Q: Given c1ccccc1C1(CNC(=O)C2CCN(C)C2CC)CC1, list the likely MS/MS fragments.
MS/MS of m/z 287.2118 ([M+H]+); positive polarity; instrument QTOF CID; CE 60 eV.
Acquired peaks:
77.0392 [26], 91.0547 [100], 103.0547 [89], 115.0543 [17], 116.0624 [25], 128.0620 [9], 129.0701 [12], 131.0860 [9]
CCS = 171.7
